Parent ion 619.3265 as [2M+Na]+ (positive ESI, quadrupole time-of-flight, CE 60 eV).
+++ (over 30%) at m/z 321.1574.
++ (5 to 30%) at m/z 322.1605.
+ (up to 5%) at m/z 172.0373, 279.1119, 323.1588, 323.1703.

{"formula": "C18H22N2O2", "fragments": "321.1574 C18H22N2NaO2+, 172.0373 C8H7NNaO2+", "smiles": "Cc1ccccc1N(C(=O)Cn1cccc(C)c1=O)C(C)C"}
